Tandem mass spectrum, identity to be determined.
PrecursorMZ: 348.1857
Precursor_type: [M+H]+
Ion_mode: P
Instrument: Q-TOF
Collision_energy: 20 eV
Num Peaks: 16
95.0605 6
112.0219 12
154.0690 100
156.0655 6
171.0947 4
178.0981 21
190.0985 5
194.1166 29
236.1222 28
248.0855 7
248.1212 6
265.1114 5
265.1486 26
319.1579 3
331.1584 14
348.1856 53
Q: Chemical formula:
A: C17H25N5OS
Q: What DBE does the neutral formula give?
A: 8
Q: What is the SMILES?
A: CC(C)Cc1ncc(CNC2CCC(=O)NC2c2cnn(C)c2)s1
Q: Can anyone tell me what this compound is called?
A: (5R,6S)-6-(1-methyl-1H-pyrazol-4-yl)-5-({[2-(2-methylpropyl)-1,3-thiazol-5-yl]methyl}amino)piperidin-2-one
